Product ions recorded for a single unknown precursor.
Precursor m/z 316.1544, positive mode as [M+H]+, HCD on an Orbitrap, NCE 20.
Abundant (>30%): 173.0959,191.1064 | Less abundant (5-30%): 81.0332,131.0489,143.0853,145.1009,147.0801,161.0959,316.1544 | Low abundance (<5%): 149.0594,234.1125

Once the [M+H]+ adduct is accounted for, M = 316.1544 - 1.0073 = 315.1471 Da.
Exam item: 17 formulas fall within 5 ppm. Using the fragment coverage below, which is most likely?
C9H23FN5O4P -0.1 ppm, 86%
C18H21NO4 +0.2 ppm, 100%
C8H19F2N7O4 +1.5 ppm, 93%
C12H22N5O3P +3.5 ppm, 100%
Equal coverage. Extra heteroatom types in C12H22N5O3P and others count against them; C18H21NO4 stands (+0.2 ppm, RDBE 9).
My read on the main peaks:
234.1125 C13H16NO3+, loss of C5H6O
191.1064 C12H15O2+, loss of C6H7NO2
173.0959 C12H13O+, loss of C6H9NO3
161.0959 C11H13O+, loss of C7H9NO3
147.0801 C10H11O+, loss of C8H11NO3
145.1009 C11H13+, loss of C7H9NO4
143.0853 C11H11+, loss of C7H11NO4
131.0489 C9H7O+, loss of C9H15NO3
81.0332 C5H5O+, loss of C13H17NO3
Give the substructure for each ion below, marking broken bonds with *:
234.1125 *NC(=O)C1(c2ccccc2OC)CCOCC1
191.1064 *C1(c2ccccc2OC)CCOCC1
161.0959 *c1ccccc1C1(*)CCOCC1
81.0332 *Cc1ccco1
The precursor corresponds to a C18H21NO4 species with structure C(=O)(NCc1ccco1)C1(c2ccccc2OC)CCOCC1.
